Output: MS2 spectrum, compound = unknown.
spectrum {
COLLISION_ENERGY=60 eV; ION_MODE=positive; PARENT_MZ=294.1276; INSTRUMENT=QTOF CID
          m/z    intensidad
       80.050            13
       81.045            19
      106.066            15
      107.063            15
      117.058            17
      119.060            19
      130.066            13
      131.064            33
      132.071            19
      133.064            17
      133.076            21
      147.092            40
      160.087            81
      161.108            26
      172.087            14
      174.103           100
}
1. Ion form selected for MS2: [M+H]+
2. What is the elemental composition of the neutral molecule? C14H19N3O2S
3. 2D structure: Cn1nccc1C1=CC2CCC(C1)N2S(=O)(=O)C1CC1
